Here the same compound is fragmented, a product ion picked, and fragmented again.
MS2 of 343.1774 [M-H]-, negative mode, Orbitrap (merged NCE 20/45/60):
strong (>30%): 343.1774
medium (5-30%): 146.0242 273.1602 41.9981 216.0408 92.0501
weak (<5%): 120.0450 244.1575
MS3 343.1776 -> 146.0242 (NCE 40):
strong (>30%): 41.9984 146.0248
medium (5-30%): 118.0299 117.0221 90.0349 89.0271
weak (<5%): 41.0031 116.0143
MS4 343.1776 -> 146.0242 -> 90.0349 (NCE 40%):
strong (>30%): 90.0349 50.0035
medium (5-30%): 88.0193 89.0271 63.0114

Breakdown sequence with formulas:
C18H23N4O3- -(C10H19N3O)-> C8H4NO2- -(C2O2)-> C6H4N-
- Give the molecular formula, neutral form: C18H24N4O3
- Structure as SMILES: C1(=O)COC(c2ccc(NC(=O)N3CCC(C)C(C)(C)C3)cc2)=NN1
